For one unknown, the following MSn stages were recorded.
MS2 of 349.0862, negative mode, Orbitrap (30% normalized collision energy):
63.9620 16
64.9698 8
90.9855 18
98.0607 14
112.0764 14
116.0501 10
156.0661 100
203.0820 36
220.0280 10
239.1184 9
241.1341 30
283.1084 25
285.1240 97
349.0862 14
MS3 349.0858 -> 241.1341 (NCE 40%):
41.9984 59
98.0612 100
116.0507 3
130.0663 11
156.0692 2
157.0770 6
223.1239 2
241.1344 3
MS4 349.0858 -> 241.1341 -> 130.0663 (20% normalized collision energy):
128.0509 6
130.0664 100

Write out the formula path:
C16H17N2O5S- -(CO4S)-> C15H17N2O- -(C6H9NO)-> C9H8N-
Adduct: [M-H]-
Formula: C16H18N2O5S
Smiles: O=C(NC(Cc1c[nH]c2ccccc12)C(=O)O)C1CCS(=O)(=O)C1
